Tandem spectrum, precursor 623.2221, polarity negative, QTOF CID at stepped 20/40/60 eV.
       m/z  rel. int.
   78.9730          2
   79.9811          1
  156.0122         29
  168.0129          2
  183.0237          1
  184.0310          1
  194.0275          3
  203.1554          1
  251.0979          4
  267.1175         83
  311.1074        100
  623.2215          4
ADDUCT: [2M-H]-
FORMULA: C14H20N2O4S
PRECURSOR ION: C28H39N4O8S2-
SMILES: NS(=O)(=O)c1ccc(N2CCCCCCC2)c(C(=O)O)c1
